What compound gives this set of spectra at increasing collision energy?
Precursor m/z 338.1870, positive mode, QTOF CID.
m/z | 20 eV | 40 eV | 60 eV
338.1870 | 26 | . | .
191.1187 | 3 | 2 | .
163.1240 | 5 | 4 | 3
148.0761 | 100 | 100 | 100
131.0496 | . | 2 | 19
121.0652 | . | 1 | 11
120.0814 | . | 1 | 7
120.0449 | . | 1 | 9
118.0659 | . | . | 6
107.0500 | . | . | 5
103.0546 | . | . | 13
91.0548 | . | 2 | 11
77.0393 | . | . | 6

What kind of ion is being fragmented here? [M+H]+. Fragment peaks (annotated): 148.0761 C9H10NO+, 131.0496 C9H7O+, 121.0652 C8H9O+, 103.0546 C8H7+, 91.0548 C7H7+. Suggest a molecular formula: C20H23N3O2. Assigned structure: O=C(C1NCCOc2ccccc21)N1CCC(c2ccncc2)CC1. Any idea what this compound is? 5-[4-(pyridin-4-yl)piperidine-1-carbonyl]-2,3,4,5-tetrahydro-1,4-benzoxazepine.
